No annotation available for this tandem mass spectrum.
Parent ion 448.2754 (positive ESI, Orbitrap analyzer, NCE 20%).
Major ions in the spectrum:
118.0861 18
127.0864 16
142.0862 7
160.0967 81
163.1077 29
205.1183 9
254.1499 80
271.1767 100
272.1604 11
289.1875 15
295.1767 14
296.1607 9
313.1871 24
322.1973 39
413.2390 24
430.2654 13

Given [M+H]+, one obtains M = 448.2754 - 1.0073 = 447.2681 Da.
Candidate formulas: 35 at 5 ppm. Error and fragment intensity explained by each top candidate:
C20H38FN5O3S +0.4 ppm, 87%
C21H42N3O3PS -0.7 ppm, 55%
C19H37N5O7 -2.6 ppm, 90%
C14H39FN9O2PS +2.7 ppm, 57%
C21H39FN3O4P +4.3 ppm, 56%
Second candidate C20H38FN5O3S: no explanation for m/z 205.1183. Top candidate C19H37N5O7: C8H17N2O4+.
Of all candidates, C19H37N5O7 explains the product ions best (-2.6 ppm, RDBE 4).
Annotated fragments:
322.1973 C13H28N3O6+, loss of C6H10N2O
271.1767 C12H23N4O3+, loss of C7H15NO4
254.1499 C12H20N3O3+, loss of C7H18N2O4
163.1077 C6H15N2O3+, loss of C13H23N3O4
160.0967 C7H14NO3+, loss of C12H24N4O4
Substructure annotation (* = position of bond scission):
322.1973 *OC1C(N)CC(N)C(OC2OCC(C)(O)C(NC)C2O)C1O
271.1767 *C1C(N)CC(N)C(OC2OC(CN)=CCC2N)C1O
163.1077 *OC1C(N)CC(N)C(O*)C1O
160.0967 *C1OCC(C)(O)C(NC)C1O
Conclusion: sisomicin, C19H37N5O7, CNC1C(O)C(OC2C(N)CC(N)C(OC3OC(CN)=CCC3N)C2O)OCC1(C)O.
Can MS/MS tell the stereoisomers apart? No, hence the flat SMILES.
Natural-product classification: Carbohydrates > Polyols
